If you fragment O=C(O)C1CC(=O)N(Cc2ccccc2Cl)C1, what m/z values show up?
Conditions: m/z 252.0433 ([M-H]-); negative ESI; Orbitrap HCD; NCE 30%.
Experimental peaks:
252.0424 100 C12H11ClNO3-
208.0526 32 C11H11ClNO-
166.0058 26 C8H5ClNO-
222.0320 9 C11H9ClNO2-
99.0082 7 C4H3O3-
114.0555 2 C5H8NO2-
